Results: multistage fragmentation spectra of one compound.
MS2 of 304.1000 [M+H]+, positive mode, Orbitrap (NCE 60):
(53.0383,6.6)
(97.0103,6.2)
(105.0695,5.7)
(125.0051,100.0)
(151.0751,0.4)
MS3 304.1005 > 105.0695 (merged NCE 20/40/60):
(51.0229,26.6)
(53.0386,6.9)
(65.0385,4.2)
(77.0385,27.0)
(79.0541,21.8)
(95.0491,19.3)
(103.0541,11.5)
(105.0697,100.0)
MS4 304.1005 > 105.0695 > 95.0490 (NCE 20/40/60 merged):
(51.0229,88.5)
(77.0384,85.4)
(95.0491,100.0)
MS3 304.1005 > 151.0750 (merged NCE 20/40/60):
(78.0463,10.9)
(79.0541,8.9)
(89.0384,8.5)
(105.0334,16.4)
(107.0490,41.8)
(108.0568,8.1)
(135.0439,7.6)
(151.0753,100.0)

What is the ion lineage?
C16H18NO3S+ -(C8H9NO3S)-> C8H9+
Q: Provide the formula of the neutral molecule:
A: C16H17NO3S
Q: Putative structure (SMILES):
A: Cc1cccc(CNC(=O)COC(=O)c2ccc(C)s2)c1
